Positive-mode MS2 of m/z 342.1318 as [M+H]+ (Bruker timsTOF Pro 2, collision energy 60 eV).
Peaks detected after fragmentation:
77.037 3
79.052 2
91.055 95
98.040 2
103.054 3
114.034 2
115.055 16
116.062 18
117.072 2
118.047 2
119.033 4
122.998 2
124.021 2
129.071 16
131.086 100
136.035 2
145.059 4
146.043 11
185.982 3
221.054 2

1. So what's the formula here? C17H18F3NO3
2. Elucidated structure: O=C(C1CCCc2ccccc21)N1CCC(C(=O)O)(C(F)(F)F)C1
